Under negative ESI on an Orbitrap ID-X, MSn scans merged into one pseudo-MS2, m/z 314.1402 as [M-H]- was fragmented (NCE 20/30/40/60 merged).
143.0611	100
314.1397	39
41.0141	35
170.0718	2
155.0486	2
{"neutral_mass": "315.1484", "formula": "C19H17N5", "smiles": "CC(N=C(NC#N)Nc1cccc2ncccc12)c1ccccc1"}
